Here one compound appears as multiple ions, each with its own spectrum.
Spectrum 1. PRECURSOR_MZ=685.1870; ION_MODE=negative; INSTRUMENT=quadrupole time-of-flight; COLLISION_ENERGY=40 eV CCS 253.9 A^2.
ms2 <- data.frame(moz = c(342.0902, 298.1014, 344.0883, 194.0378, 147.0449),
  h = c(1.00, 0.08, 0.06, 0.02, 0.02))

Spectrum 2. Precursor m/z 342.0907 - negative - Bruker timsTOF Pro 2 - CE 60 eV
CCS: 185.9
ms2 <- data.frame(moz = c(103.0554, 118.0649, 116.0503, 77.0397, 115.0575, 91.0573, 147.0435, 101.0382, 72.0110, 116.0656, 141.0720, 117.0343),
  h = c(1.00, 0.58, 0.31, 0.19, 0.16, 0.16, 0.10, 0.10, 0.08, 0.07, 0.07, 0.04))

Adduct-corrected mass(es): 343.0971 from 685.1870 as [2M-H]-, 343.0980 from 342.0907 as [M-H]-.
Q: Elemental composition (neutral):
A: C19H18ClNO3
Q: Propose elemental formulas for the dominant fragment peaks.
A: from the [2M-H]- precursor, 342.0902 C19H17ClNO3-; 298.1014 C18H17ClNO-
Q: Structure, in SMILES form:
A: O=C(O)C(Cc1ccccc1)NC(=O)C1CC1c1ccccc1Cl
